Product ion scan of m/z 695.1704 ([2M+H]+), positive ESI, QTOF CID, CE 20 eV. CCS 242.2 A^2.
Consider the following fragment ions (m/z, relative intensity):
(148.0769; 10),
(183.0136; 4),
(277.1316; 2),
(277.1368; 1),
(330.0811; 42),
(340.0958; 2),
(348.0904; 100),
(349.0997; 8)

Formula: C17H17NO5S
Fragments: 348.0904 C17H18NO5S+; 148.0769 C9H10NO+
Smiles: O=C(O)c1cccc(CCNS(=O)(=O)c2ccc3c(c2)CCO3)c1
Name: 3-[2-(2,3-dihydro-1-benzofuran-5-sulfonamido)ethyl]benzoic acid
